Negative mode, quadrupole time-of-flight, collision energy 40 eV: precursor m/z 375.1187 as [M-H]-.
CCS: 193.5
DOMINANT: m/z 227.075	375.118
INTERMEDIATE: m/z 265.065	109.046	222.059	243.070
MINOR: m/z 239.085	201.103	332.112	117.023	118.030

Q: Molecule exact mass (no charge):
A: 376.1257
Q: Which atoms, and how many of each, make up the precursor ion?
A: C19H20FN2O3S-
Q: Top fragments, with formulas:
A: 265.065 C12H13N2O3S-; 222.059 C11H12NO2S-; 109.046 C7H6F-
Q: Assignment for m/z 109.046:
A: C7H6F-
Q: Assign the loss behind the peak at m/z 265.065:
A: C7H7F
Q: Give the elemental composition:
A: C19H21FN2O3S
Q: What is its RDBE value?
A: 10
Q: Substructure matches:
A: amide; sulfonamide; benzene ring; aryl fluoride
Q: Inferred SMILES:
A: Cc1ccc(F)cc1C(=O)Nc1ccc(S(=O)(=O)NC2CCCC2)cc1
